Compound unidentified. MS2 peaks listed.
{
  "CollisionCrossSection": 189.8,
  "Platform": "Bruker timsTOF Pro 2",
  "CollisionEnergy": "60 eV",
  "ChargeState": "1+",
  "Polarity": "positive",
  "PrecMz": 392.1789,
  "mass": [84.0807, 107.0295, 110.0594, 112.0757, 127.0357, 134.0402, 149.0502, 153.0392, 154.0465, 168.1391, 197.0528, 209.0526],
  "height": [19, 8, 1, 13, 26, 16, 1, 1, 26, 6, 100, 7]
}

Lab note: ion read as [M+H]+, so M = 392.1789 - 1.0073 = 391.1716 Da.
Mass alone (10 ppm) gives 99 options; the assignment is C20H23F2N3O3, error +2.2 ppm, RDBE 10.
Subformula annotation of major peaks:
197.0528 C9H7F2N2O+, loss of C11H17NO2
154.0465 C8H6F2N+, loss of C12H18N2O3
134.0402 C8H5FN+, loss of C12H19FN2O3
112.0757 C6H10NO+, loss of C14H14F2N2O2
84.0807 C5H10N+, loss of C15H14F2N2O3; tetrahydropyridinium (piperidine type)
Possible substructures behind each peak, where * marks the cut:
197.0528 *Nc1nc(-c2c(F)cccc2F)co1
84.0807 *C1CCCN(*)C1
Correct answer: O=C(N1CCCC(C(=O)Nc2nc(-c3c(F)cccc3F)co2)C1)C(C)(C)C with formula C20H23F2N3O3
